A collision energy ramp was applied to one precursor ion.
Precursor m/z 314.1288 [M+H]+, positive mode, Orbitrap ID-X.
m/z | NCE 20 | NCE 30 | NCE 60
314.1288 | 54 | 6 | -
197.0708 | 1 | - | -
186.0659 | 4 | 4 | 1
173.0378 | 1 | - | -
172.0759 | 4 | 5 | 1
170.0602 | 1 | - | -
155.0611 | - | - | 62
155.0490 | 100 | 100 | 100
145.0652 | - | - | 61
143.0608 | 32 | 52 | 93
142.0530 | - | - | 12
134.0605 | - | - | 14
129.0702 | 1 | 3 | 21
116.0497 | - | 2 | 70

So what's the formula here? C20H15N3O. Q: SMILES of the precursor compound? [nH]1cc(C=NNC(=O)c2cccc3ccccc23)c2ccccc12.
